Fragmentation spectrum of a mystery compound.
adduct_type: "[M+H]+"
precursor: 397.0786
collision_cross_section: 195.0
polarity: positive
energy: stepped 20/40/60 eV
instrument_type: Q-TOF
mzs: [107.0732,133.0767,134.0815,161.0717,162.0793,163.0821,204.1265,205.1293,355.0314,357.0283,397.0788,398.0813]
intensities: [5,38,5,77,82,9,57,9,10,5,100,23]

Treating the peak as [M+H]+ leaves a neutral of 397.0786 - 1.0073 = 396.0713 Da.
Of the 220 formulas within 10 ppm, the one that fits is C18H18ClFN2O3S (+0.6 ppm, RDBE 10).
Subformula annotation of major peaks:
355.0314 C15H13ClFN2O3S+, loss of propene (C3H6)
162.0793 C9H10N2O+, loss of C9H9ClFO2S
107.0732 C7H9N+, loss of C11H10ClFNO3S
Suggested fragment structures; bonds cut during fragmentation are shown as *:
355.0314 *N1C(=O)CCc2cc(NS(=O)(=O)c3ccc(Cl)c(F)c3)ccc21
162.0793 *Nc1ccc2c(c1)CCC(=O)N2*
Top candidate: 4-chloro-3-fluoro-N-(2-oxo-1-propyl-1,2,3,4-tetrahydroquinolin-6-yl)benzene-1-sulfonamide, C18H18ClFN2O3S, SMILES c1(F)cc(S(=O)(=O)Nc2ccc3c(c2)CCC(=O)N3CCC)ccc1Cl
